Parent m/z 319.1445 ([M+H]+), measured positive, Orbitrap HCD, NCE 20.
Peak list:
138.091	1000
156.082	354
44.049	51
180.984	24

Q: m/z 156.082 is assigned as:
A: C8H11FNO+
Q: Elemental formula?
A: C17H19FN2O3
Q: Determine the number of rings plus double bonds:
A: 9
Q: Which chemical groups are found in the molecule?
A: methoxy; urea; benzene ring; aryl fluoride
Q: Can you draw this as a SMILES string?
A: COc1ccc(C)cc1NC(=O)NCCOc1ccc(F)cc1
